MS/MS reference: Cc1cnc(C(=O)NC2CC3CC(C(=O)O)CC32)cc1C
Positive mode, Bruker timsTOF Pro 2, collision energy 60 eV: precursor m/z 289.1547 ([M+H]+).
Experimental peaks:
mass = { 77.039,79.054,91.054,93.070,106.065,133.077 };
height = { 100,27,50,18,60,2 };
label = ["C6H5+","C6H7+","C7H7+","C7H9+","C7H8N+","C8H9N2+"]
CCS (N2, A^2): 173.6
